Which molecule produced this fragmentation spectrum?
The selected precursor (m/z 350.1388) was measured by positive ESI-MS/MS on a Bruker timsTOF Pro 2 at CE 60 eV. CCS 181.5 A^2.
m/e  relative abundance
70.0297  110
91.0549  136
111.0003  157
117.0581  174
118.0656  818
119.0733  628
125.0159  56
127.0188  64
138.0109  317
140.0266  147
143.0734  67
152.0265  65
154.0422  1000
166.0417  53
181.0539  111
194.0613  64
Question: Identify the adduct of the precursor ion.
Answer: [M+H]+
Question: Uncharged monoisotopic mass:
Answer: 349.1306
Question: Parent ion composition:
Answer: C16H21ClN5O2+
Question: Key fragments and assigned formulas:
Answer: 154.0422 C8H9ClN+, 119.0733 C8H9N+, 118.0656 C8H8N+
Question: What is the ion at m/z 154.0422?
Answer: C8H9ClN+
Question: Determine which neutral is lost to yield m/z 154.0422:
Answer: C8H12N4O2
Question: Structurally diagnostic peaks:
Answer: 125.0159 = chlorobenzyl
Question: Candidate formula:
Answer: C16H20ClN5O2
Question: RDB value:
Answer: 9
Question: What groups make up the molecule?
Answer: aniline nitrogen, urea, benzene ring, piperazine, aryl chloride
Question: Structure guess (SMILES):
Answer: Cc1noc(CCNC(=O)N2CCN(c3ccccc3Cl)CC2)n1
